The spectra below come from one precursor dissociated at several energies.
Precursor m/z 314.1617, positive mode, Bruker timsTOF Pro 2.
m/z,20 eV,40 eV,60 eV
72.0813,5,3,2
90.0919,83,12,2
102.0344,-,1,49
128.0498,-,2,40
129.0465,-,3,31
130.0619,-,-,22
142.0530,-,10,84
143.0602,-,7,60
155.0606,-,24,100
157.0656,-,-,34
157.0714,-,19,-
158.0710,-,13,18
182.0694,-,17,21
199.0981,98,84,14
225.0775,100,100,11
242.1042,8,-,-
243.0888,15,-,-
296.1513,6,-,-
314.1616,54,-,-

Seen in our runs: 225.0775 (C12H9N4O+) tops the low-energy scan, 155.0606 (C10H7N2+) tops the high-energy scan.
{"adduct": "[M+H]+", "formula": "C16H19N5O2", "smiles": "CCC(CO)NC(=O)Nc1cc(C)n(-c2cccc(C#N)c2)n1"}
